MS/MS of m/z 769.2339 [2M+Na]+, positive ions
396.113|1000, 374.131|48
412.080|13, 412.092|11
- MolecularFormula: C22H16FN3O2
- Which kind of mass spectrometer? Bruker timsTOF Pro 2
- Which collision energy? stepped 20/40/60 eV
- Collision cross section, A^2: 263.1
